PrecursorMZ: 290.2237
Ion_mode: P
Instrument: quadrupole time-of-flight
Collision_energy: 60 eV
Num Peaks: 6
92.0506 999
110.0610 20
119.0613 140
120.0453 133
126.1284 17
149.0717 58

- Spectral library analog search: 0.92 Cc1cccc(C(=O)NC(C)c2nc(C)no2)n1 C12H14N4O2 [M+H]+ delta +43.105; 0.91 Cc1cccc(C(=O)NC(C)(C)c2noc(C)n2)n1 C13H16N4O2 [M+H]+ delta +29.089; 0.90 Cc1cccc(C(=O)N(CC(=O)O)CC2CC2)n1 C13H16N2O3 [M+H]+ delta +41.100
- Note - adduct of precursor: [M+H]+
- Give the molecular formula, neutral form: C17H27N3O
- Write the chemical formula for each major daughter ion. 120.0453 C7H6NO+; 119.0613 C7H7N2+; 92.0506 C6H6N+
- Which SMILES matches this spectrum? Cc1cccc(C(=O)NCCCN2CC(C)CC(C)C2)n1
